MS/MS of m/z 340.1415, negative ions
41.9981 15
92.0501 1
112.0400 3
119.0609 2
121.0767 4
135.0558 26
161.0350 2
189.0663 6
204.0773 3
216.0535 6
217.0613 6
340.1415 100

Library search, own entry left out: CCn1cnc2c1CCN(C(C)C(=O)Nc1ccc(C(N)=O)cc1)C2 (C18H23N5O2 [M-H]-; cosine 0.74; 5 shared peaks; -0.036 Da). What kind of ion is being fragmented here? [M-H]-. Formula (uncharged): C17H19N5O3. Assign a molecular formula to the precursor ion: C17H18N5O3-. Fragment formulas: 189.0663 C10H9N2O2-, 135.0558 C7H7N2O-, 41.9981 CNO-. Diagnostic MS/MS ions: 41.9981 = cyanate. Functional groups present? amide, lactam, benzene ring, pyrazole. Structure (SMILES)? CN1C(=O)CC(C(=O)Nc2cccc(C(N)=O)c2)C1c1ccnn1C. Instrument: Orbitrap ID-X. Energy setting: stepped or merged NCE 20/45/60.
